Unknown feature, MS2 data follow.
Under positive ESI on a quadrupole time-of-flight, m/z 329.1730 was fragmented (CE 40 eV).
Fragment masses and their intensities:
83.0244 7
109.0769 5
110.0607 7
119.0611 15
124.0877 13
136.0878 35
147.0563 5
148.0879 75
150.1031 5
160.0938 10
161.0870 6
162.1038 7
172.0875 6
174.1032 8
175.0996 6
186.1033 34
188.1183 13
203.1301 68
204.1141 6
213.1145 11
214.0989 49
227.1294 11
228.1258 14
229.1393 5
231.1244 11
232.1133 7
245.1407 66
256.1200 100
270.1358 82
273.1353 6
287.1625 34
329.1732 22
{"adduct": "[M+H]+", "formula": "C16H20N6O2", "smiles": "CC(=O)NC1(c2nc(C)no2)CCN(c2ccnc(C3CC3)n2)C1"}
